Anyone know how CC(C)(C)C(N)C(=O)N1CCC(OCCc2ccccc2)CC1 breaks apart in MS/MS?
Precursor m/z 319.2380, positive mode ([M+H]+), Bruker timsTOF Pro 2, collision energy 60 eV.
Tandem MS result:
69.0705 104
70.0658 55
71.0740 67
77.0394 36
79.0552 45
82.0659 23
84.0817 453
86.0973 999
103.0549 25
105.0707 216
